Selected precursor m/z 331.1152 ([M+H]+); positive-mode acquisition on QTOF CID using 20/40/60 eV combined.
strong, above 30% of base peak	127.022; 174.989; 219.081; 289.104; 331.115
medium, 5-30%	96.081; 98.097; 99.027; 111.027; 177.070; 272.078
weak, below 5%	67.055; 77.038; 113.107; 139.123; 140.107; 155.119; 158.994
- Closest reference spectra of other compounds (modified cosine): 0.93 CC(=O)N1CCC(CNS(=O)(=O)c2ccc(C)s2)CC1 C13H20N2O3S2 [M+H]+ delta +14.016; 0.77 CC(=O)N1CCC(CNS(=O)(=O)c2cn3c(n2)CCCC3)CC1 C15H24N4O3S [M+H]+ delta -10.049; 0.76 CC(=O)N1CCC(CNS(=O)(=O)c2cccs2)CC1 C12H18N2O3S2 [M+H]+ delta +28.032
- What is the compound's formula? C14H22N2O3S2
- Report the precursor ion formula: C14H23N2O3S2+
- Determine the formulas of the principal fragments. 289.104 C12H21N2O2S2+, 272.078 C12H18NO2S2+, 219.081 C8H15N2O3S+, 174.989 C6H7O2S2+, 111.027 C6H7S+, 99.027 C5H7S+, 98.097 C6H12N+, 96.081 C6H10N+
- Proposed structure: CC(=O)N1CCC(CNS(=O)(=O)c2cc(C)c(C)s2)CC1
- Proposed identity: N-[(1-acetylpiperidin-4-yl)methyl]-4,5-dimethylthiophene-2-sulfonamide
